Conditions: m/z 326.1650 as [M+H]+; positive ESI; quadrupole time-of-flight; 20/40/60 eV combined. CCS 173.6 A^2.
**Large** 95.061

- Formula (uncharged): C14H23N5O2S
- Give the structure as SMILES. CCCN(Cc1cnn(C)c1)S(=O)(=O)c1cn(C(C)C)cn1
